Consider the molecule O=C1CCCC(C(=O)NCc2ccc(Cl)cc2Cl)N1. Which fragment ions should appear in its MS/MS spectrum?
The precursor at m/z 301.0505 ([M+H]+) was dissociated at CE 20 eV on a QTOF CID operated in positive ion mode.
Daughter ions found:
strong (>30%): 98.0604 [C5H8NO+] 158.9770 [C7H5Cl2+] 301.0500 [C13H15Cl2N2O2+]
medium (5-30%): 176.0038 [C7H8Cl2N+]
weak (<5%): 70.0653 [C4H8N+]
Ion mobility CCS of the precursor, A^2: 173.4
